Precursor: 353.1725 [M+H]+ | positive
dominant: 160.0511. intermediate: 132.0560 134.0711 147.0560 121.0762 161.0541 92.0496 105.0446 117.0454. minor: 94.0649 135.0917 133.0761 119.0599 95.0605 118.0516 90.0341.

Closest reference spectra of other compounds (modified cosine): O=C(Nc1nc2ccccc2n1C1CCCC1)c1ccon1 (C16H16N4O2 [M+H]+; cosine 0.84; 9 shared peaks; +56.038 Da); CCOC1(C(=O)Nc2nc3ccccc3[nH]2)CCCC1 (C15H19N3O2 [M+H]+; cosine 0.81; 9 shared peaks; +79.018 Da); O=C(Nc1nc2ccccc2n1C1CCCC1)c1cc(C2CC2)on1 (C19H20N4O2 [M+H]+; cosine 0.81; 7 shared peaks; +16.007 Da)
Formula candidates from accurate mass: C10H22ClFN10O (+0.5 ppm), C18H20N6O2 (+1.3 ppm), C17H25ClN4O2 (-3.9 ppm), C20H29ClOS (+7.0 ppm), C16H19F3N6 (+8.2 ppm); 58 CHNOPSFCl formulas within 10 ppm
State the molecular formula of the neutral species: C18H20N6O2
Which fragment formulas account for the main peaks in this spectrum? 160.0511 C8H6N3O+; 147.0560 C8H7N2O+; 134.0711 C7H8N3+; 132.0560 C7H6N3+; 121.0762 C7H9N2+; 117.0454 C7H5N2+; 105.0446 C6H5N2+; 92.0496 C6H6N+
Structure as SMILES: CN1C(=O)CCC(C(=O)Nc2nc3ccccc3[nH]2)C1c1ccnn1C
Instrument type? Bruker timsTOF Pro 2
Collision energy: 60 eV
CCS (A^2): 181.8
